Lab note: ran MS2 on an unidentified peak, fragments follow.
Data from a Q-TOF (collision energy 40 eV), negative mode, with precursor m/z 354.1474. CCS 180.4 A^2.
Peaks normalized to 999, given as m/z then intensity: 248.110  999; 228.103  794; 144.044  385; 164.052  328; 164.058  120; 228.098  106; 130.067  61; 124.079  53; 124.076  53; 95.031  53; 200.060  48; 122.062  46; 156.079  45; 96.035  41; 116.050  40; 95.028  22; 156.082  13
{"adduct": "[M+HCOO]-", "formula": "C15H20FN3O3", "smiles": "NC(=O)NC(CC(=O)NCC1CCCO1)c1ccccc1F"}
